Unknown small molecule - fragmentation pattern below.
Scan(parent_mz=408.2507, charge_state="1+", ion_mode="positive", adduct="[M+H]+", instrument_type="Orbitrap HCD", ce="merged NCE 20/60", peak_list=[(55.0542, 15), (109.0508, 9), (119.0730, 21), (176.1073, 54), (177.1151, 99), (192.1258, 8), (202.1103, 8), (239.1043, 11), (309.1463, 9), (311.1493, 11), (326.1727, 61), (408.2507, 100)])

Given [M+H]+, one obtains M = 408.2507 - 1.0073 = 407.2434 Da.
Only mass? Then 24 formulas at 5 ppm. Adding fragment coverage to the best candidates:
C22H29N7O +0.2 ppm, 100%
C24H32F3NO -0.4 ppm, 92%
C19H30FN7O2 -2.6 ppm, 70%
C20H34N5O2P -3.9 ppm, 70%
Evidence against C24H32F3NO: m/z 192.1258 is matched only by C11H16N2O+ from C22H29N7O.
C22H29N7O accounts for the largest share of fragment intensity and is selected (+0.2 ppm, RDBE 12).
Top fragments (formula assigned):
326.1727 C16H20N7O+, loss of C6H10
177.1151 C11H15NO+, loss of C11H15N6
176.1073 C11H14NO+, loss of C11H16N6
119.0730 C8H9N+, loss of C14H21N6O
55.0542 C4H7+, loss of C18H23N7O
Substructures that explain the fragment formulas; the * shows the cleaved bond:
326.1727 *Nc1nc(Nc2ccc(N3CCOCC3)cc2C)nc2nc[nH]c12
177.1151 *c1ccc(N2CCOCC2)cc1C
176.1073 *c1ccc(N2CCOCC2)cc1C
Compound: Cc1cc(N2CCOCC2)ccc1Nc1nc(NC2CCCCC2)c2[nH]cnc2n1; Formula: C22H29N7O
